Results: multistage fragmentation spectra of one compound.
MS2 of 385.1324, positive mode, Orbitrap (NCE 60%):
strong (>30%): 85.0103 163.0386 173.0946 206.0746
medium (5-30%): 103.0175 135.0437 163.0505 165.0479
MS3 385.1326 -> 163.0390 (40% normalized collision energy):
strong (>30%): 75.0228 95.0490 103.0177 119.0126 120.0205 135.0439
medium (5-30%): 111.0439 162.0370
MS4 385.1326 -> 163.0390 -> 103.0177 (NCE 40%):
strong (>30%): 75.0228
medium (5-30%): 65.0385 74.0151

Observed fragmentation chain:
C19H21N4O3S+ -(C10H14N4S)-> C9H7O3+ -(C2H4O2)-> C7H3O+
How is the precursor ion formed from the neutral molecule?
[M+H]+
Which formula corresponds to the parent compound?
C19H20N4O3S
Structure, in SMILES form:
COC(=O)c1ccc(C(=O)NCCc2csc(-n3nc(C)cc3C)n2)cc1
